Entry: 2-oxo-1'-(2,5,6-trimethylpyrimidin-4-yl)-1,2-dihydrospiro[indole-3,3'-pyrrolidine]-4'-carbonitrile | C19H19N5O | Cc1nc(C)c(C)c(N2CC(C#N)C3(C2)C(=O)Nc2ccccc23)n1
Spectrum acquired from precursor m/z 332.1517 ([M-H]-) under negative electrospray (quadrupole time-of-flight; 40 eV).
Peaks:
strong (>30%): 183.0563 [C11H7N2O-]
medium (5-30%): 136.0885 [C7H10N3-] 156.0447 [C10H6NO-]
weak (<5%): 132.0449 [C8H6NO-] 155.0625 [C10H7N2-] 184.0520 [C10H6N3O-]
CCS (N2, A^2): 275.5
